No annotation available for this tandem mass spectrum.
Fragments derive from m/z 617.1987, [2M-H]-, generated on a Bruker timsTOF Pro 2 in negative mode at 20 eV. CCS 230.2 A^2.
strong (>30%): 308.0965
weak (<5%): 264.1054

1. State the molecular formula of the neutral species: C15H19NO4S
2. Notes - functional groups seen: carboxylic acid, sulfonamide, benzene ring, piperidine
3. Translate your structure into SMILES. O=S(=O)(c1ccc2c(c1)CCC2)N1CCCC(C(=O)O)C1
